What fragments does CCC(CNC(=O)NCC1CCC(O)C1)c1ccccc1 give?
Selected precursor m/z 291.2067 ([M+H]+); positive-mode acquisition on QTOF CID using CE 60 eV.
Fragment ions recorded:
- large (over 30%): 81.071 [C6H9+] 91.055 [C7H7+]
- medium (5 to 30%): 77.039 [C6H5+] 79.055 [C6H7+]
- small (up to 5%): 65.039 [C5H5+] 98.097 [C6H12N+]
